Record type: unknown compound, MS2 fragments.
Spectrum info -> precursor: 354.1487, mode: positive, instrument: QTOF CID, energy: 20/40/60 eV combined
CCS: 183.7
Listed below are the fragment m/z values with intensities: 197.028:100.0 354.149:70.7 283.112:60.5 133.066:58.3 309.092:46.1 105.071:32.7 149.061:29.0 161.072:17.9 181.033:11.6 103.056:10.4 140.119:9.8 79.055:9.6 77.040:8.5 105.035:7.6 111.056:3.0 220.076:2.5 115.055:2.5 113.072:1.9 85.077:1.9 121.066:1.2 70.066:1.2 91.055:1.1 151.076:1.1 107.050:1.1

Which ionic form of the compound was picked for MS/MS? [M+H]+
Neutral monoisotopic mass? 353.1409
Neutral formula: C16H23N3O4S
functional_groups: sulfonamide; urea; benzene ring; pyrrolidine
Translate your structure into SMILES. O1CCCc2cc(S(=O)(=O)NC3CCN(C(=O)NCC)C3)ccc21
Which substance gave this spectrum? 3-(3,4-dihydro-2H-1-benzopyran-6-sulfonamido)-N-ethylpyrrolidine-1-carboxamide
